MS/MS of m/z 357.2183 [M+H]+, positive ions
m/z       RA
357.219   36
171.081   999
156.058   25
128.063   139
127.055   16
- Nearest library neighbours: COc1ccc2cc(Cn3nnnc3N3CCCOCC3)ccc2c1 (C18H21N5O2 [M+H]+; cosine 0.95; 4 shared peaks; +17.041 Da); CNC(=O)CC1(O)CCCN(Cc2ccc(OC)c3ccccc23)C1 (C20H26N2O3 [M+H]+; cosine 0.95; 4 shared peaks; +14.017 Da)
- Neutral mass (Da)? 356.2100
- So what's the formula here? C21H28N2O3
- Compound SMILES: c1cc(OC)c2ccccc2c1CN1CCCC(O)(CC(=O)N(C)C)C1
- MS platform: Bruker timsTOF Pro 2
- Energy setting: stepped 20/40/60 eV
- Collision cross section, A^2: 187.3
